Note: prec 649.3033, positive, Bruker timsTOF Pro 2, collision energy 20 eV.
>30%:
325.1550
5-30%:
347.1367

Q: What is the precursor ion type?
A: [2M+H]+
Q: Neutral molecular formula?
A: C19H20N2O3
Q: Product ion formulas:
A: 325.1550 C19H21N2O3+
